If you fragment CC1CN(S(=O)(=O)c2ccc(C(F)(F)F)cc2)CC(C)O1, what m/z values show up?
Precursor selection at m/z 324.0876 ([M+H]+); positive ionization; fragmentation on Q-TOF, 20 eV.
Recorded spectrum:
Dominant (30-100%): m/z 115.0996, 324.0874
Intermediate (5-30%): m/z 70.0648, 130.0862, 208.9890, 266.0459, 306.0775
Minor (0-5%): m/z 71.0731, 84.0805, 96.0807, 97.0886, 98.0969, 114.0916, 145.0256
CCS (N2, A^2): 166.5
